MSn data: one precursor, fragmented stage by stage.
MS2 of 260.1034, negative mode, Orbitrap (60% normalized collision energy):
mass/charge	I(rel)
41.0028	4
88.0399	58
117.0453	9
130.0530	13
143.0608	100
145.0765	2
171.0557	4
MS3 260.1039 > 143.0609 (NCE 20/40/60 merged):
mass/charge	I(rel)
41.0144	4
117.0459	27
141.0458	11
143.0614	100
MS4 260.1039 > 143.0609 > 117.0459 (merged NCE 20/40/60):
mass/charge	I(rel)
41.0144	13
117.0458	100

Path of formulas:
C13H14N3O3- -(C4H7NO3)-> C9H7N2- -(C2H2)-> C7H5N2-
{"adduct": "[M-H]-", "formula": "C13H15N3O3", "smiles": "CC(NC(=O)CCc1nc2ccccc2[nH]1)C(=O)O"}
